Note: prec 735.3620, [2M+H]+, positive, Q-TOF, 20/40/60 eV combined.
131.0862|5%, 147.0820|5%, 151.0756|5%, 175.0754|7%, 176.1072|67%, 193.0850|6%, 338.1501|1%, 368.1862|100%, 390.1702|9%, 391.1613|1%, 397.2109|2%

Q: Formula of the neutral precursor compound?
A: C22H25NO4
Q: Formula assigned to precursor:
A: C44H51N2O8+
Q: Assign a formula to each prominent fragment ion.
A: 368.1862 C22H26NO4+, 193.0850 C11H13O3+, 176.1072 C11H14NO+, 175.0754 C11H11O2+, 151.0756 C9H11O2+, 147.0820 C10H11O+, 131.0862 C10H11+
Q: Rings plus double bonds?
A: 11
Q: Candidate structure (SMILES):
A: COc1cccc(C(C)(CC(=O)O)NC(=O)C2CCCc3ccccc32)c1
